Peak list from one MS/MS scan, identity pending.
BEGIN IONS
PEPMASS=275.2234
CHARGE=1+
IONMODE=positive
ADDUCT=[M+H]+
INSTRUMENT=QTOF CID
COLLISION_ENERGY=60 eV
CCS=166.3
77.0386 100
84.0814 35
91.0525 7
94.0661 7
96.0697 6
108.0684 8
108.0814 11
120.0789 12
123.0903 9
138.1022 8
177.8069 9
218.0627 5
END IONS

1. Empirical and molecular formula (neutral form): C16H26N4
2. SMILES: c1(CC)nc(C)cc(NC2CCN(CC3CC3)CC2)n1
